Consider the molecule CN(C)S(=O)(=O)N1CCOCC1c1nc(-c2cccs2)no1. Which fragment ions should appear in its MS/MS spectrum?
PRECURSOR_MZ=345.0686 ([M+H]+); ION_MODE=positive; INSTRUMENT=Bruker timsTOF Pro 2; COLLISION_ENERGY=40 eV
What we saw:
84.045 82
86.061 11
92.017 21
108.012 100
123.003 7
124.009 16
129.102 7
193.063 13
